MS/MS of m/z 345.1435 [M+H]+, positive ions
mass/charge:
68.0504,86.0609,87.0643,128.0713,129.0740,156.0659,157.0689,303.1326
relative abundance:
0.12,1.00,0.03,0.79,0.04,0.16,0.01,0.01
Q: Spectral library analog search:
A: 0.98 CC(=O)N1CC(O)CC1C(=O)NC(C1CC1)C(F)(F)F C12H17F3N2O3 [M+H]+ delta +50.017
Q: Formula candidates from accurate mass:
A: C13H29ClN2O2S2 (+0.9 ppm), C16H19F3N2O3 (+4.2 ppm), C13H24Cl2F2N4 (+4.7 ppm); 69 CHNOPSFCl formulas within 10 ppm
Q: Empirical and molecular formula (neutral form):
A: C16H19F3N2O3
Q: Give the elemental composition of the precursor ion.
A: C16H20F3N2O3+
Q: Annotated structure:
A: FC(F)(F)C(NC(=O)C1CC(O)CN1C(C)=O)c1cccc(C)c1
Q: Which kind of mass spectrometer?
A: Bruker timsTOF Pro 2
Q: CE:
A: stepped 20/40/60 eV
